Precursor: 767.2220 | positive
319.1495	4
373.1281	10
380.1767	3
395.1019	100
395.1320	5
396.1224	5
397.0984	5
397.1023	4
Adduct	[2M+Na]+
Formula	C16H21FN2O5S
Instrument	Bruker timsTOF Pro 2
Collision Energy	40 eV
Ccs	262.3
